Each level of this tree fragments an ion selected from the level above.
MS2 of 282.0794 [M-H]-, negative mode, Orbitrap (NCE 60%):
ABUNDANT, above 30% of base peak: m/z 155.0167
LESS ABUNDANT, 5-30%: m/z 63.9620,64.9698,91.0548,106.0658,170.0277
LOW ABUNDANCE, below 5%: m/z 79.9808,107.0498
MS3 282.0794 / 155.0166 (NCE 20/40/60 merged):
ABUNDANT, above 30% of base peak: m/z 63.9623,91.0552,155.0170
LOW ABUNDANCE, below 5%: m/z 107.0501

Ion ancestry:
C13H16NO4S-, minus C6H9NO2 gives C7H7O2S-
Q: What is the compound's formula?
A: C13H17NO4S
Q: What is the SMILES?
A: Cc1ccc(S(=O)(=O)N2CCCC(C(=O)O)C2)cc1
